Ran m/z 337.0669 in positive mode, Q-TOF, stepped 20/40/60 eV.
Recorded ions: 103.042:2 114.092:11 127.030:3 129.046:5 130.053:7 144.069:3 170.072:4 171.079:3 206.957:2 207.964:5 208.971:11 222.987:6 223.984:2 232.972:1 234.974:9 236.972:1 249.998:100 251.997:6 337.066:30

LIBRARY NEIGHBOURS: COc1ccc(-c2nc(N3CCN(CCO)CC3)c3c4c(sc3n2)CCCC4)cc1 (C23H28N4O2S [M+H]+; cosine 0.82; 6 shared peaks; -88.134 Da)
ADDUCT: [M+H]+
NEUTRAL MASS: 336.0586
FORMULA: C14H17BrN4O
FRAGMENTS: 249.998 C10H9BrN3+, 208.971 C8H6BrN2+, 207.964 C8H5BrN2+, 170.072 C10H8N3+, 130.053 C8H6N2+, 129.046 C8H5N2+, 127.030 C8H3N2+, 114.092 C6H12NO+
NEUTRAL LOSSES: C4H9NO (morpholine) to 249.998
RDBE: 8
SMILES: Brc1cnc(NCCN2CCOCC2)c2ncccc12
